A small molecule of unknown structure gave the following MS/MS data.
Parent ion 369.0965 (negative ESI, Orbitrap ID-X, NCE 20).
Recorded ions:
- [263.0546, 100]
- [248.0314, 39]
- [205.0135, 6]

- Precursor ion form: [M-H]-
- exact_mass_neutral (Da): 370.1053
- Give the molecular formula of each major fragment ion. 263.0546 C13H11O6-, 248.0314 C12H8O6-, 205.0135 C10H5O5-
- The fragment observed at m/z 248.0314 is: C12H8O6-
- Which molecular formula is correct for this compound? C20H18O7
- Index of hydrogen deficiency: 12
- Deduced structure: c1(C2=C(OC)C(=O)OC2(Cc2ccc(O)cc2)C(=O)OC)ccc(O)cc1
- Known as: 2-O-methylbutyrolactone II
